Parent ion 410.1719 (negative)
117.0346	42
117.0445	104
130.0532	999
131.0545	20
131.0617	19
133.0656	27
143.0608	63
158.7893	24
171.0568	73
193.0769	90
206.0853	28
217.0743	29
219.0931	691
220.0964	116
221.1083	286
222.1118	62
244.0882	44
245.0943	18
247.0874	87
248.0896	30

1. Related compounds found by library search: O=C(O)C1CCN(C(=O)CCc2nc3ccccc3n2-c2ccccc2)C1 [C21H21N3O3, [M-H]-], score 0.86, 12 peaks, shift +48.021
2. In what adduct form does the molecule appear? [M+HCOO]-
3. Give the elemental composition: C21H23N3O3
4. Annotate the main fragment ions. 221.1083 C15H13N2-; 219.0931 C15H11N2-; 193.0769 C13H9N2-; 130.0532 C8H6N2-; 117.0445 C7H5N2-
5. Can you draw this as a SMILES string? O=C(CCc1nc2ccccc2n1-c1ccccc1)NC1(CO)CCOC1
6. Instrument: Bruker timsTOF Pro 2
7. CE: 60 eV
8. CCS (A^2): 199.1
